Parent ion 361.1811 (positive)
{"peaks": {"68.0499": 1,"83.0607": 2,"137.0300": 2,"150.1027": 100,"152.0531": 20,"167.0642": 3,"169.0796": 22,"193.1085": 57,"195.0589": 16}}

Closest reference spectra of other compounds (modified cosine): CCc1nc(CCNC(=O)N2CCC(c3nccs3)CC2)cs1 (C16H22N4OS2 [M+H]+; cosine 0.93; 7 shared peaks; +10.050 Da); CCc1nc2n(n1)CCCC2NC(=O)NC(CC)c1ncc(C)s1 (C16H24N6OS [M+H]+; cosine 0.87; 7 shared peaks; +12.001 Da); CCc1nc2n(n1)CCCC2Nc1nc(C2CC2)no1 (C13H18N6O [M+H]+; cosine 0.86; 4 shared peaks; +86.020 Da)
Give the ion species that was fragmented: [M+H]+
Which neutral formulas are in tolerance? C12H27F2N4O4P (+0.1 ppm), C17H24N6OS (+1.6 ppm), C22H21FN4 (-3.3 ppm), C9H20F4N10O (-5.4 ppm), C11H29ClN6O3S (+7.7 ppm); 63 CHNOPSFCl formulas within 10 ppm
What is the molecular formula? C17H24N6OS
What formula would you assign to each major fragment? 193.1085 C9H13N4O+; 169.0796 C8H13N2S+; 150.1027 C8H12N3+
Name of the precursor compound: N-{2-ethyl-5H,6H,7H,8H-[1,2,4]triazolo[1,5-a]pyridin-8-yl}-4-(1,3-thiazol-2-yl)piperidine-1-carboxamide
Please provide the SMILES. CCc1nc2n(n1)CCCC2NC(=O)N1CCC(c2nccs2)CC1
MS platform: Bruker timsTOF Pro 2
Collision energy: 40 eV
Collision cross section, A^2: 190.2
